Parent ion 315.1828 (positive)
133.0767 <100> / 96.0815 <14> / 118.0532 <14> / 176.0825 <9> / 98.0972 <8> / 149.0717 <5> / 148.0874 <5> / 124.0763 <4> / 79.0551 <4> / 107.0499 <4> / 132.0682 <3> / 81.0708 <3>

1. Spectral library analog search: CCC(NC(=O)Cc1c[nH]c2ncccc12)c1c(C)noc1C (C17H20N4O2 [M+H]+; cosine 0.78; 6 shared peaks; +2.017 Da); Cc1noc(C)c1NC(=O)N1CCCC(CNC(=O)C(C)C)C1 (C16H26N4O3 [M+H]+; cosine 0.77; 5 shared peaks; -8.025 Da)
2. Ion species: [M+H]+
3. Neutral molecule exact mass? 314.1743
4. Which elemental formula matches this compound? C17H22N4O2
5. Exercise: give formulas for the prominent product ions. 176.0825 C9H10N3O+; 149.0717 C8H9N2O+; 133.0767 C8H9N2+; 98.0972 C6H12N+; 96.0815 C6H10N+
6. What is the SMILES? CCc1cnccc1-c1noc(C(NC(C)=O)C2CCCC2)n1
7. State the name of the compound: N-{cyclopentyl[3-(3-ethylpyridin-4-yl)-1,2,4-oxadiazol-5-yl]methyl}acetamide
8. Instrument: Bruker timsTOF Pro 2
9. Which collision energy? 40 eV
10. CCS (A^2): 185.5
